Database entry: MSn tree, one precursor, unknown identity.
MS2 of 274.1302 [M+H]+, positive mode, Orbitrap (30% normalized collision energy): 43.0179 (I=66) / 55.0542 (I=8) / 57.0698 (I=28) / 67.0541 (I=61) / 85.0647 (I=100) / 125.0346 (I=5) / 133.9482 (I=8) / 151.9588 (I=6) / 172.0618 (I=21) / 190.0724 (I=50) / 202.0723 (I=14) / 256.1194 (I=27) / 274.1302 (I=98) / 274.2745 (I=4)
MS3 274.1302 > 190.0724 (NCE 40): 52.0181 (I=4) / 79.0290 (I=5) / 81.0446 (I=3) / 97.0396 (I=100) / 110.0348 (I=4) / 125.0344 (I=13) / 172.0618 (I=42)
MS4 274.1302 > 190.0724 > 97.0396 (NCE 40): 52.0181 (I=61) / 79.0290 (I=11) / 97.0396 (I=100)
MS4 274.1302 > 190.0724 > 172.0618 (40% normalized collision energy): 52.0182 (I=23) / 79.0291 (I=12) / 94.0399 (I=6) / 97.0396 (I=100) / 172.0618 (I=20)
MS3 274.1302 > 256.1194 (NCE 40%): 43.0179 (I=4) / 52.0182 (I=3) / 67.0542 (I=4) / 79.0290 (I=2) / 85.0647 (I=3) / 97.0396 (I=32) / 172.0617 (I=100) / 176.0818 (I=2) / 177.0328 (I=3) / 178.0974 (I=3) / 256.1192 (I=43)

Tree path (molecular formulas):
C13H16N5O2+ -(C5H8O)-> C8H8N5O+ -(H2O)-> C8H6N5+
C13H16N5O2+ -(H2O)-> C13H14N5O+
Question: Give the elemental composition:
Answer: C13H15N5O2
Question: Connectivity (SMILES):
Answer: O=C(Nc1cnn(CC2CCCO2)c1)c1cnccn1
